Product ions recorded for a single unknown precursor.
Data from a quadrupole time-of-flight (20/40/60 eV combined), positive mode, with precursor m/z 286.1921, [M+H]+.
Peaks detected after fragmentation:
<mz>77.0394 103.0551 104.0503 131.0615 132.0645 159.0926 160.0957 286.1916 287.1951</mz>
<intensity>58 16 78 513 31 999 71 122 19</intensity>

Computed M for [M+H]+: 286.1921 - 1.0073 = 285.1848
Note: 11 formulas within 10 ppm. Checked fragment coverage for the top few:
C14H24FN3O2 -1.5 ppm, 3%
C17H23N3O +2.5 ppm, 93%
C15H28NO2P -3.3 ppm, 3%
C7H21F2N9O +3.9 ppm, 57%
C10H20FN9 +7.9 ppm, 9%
Most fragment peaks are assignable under C17H23N3O, so it is kept (+2.5 ppm, RDBE 8).
The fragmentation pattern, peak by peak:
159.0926 C10H11N2+, loss of C7H13NO
131.0615 C8H7N2+, loss of C9H17NO
77.0394 C6H5+, loss of C11H19N3O; phenyl
Explained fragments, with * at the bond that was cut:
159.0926 *Cc1nn(CC)c2ccccc12
Note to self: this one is CCn1nc(CN2CCC3(CCO3)CC2)c2ccccc21, C17H23N3O.
